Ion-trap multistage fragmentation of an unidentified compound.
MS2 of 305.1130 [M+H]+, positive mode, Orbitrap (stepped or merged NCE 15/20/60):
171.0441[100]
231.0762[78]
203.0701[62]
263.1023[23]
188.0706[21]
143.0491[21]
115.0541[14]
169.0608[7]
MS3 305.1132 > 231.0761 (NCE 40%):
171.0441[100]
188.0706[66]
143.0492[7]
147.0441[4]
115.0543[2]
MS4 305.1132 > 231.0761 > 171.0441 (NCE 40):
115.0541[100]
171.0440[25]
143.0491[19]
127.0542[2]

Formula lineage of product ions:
C15H17N2O5+ -(C3H6O2)-> C12H11N2O3+ -(CH4N2O)-> C11H7O2+
- Which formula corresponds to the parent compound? C15H16N2O5
- Predicted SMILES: C12c3ccccc3OC(C)(NC(=O)N1C(C)=O)C2C(=O)OC
- Exam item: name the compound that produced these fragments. (Chimeric precursor selection)
